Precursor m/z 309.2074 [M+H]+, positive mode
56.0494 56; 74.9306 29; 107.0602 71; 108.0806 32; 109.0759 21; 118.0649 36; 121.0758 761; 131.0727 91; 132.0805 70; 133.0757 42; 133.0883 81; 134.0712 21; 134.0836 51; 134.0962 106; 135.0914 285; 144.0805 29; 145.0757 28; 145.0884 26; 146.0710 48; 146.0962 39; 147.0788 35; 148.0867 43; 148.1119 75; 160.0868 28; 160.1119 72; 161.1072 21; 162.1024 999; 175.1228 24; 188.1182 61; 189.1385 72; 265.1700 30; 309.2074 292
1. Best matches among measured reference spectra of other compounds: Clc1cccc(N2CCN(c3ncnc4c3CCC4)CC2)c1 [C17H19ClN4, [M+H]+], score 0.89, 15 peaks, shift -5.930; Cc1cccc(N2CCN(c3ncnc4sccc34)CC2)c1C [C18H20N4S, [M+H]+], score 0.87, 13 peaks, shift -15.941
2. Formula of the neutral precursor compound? C19H24N4
3. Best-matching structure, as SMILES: Cc1cccc(N2CCN(c3ncnc4c3CCC4)CC2)c1C
4. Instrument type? Orbitrap ID-X
5. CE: NCE 60
